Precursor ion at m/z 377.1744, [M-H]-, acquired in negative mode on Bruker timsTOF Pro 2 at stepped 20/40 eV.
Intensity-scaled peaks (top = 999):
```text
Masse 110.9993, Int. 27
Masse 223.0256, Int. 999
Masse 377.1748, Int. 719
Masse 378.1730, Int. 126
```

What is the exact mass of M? 378.1823
Which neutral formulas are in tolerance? C19H26F4O3 (-0.3 ppm), C19H27ClN4O2 (-1.5 ppm), C16H30N2O6S (-2.1 ppm), C10H28FN6O6P (+6.6 ppm); 82 CHNOPSFCl formulas within 10 ppm
So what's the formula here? C19H27ClN4O2
Predicted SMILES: O=C(NCCNC(=O)N1CCC(CN2CCCC2)C1)c1ccc(Cl)cc1
